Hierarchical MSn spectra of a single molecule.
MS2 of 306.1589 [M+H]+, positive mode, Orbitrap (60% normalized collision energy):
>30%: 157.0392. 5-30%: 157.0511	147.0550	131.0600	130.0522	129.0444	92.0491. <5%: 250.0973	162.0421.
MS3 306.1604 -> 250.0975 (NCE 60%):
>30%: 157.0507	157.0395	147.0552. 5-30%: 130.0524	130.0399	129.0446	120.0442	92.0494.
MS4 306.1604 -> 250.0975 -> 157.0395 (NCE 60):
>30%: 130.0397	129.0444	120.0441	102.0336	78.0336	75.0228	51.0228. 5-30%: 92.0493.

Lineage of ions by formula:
C19H20N3O+ -(C4H8)-> C15H12N3O+ -(C6H7N)-> C9H5N2O+
{"formula": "C19H19N3O", "smiles": "CCCCc1ccc(NC(=O)c2ccc3nccnc3c2)cc1", "name": "N-(4-butylphenyl)quinoxaline-6-carboxamide"}
